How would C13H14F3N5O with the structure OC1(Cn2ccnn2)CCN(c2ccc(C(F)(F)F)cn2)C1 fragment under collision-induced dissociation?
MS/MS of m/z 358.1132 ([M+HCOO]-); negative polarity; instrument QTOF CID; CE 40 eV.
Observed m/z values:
(68.025,16) [C2H2N3-], (154.049,36), (174.054,39) [C8H7F3N-], (201.026,34), (201.030,18), (201.066,10), (229.060,100) [C10H8F3N2O-]
Ion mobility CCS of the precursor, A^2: 188.6
